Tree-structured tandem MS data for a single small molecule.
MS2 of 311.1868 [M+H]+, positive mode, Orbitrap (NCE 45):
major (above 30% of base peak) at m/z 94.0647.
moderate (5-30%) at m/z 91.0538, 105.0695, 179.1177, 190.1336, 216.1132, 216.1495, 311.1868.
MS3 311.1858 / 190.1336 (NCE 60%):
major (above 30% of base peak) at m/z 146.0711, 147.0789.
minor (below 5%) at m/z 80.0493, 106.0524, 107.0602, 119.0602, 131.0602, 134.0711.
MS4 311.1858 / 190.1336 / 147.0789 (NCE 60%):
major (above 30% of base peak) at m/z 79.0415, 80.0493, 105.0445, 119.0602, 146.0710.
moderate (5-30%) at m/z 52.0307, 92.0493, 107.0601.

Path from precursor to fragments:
C18H23N4O+, minus C7H7NO gives C11H16N3+, minus C3H7 gives C8H9N3+
Formula: C18H22N4O
Smiles: CC(C)Cc1nc2ccc(NC(=O)C(C)n3cccc3)cc2[nH]1
